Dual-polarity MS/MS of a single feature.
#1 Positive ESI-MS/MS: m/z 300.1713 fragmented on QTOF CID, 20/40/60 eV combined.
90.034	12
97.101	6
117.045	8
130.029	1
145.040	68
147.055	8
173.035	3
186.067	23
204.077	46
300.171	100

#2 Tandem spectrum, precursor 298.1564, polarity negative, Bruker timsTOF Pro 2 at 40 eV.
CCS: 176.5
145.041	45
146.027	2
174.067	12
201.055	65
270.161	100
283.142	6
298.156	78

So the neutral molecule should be 299.1640 from 300.1713 as [M+H]+, 299.1637 from 298.1564 as [M-H]-.
Give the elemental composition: C17H21N3O2
Annotated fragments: from the [M-H]- precursor, 270.161 C16H20N3O-, 201.055 C10H7N3O2-, 174.067 C9H8N3O-, 145.041 C8H5N2O-
Assigned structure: CN(CC1CCCCC1)C(=O)c1nc2ccccc2c(=O)[nH]1
Which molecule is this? N-(cyclohexylmethyl)-N-methyl-4-oxo-3,4-dihydroquinazoline-2-carboxamide
